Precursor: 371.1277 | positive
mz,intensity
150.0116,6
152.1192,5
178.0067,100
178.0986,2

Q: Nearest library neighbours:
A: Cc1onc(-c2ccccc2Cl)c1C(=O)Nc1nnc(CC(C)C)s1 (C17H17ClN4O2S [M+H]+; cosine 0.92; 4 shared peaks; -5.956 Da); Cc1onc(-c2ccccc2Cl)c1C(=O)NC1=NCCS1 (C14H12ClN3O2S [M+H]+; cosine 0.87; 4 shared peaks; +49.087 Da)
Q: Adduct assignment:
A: [M+H]+
Q: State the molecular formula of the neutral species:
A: C19H19ClN4O2
Q: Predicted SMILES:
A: Cc1onc(-c2ccccc2Cl)c1C(=O)N1CCC(c2ncc[nH]2)CC1
Q: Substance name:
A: 1-[3-(2-chlorophenyl)-5-methyl-1,2-oxazole-4-carbonyl]-4-(1H-imidazol-2-yl)piperidine
Q: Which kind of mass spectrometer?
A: Bruker timsTOF Pro 2
Q: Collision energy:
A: 40 eV
Q: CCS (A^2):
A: 180.2
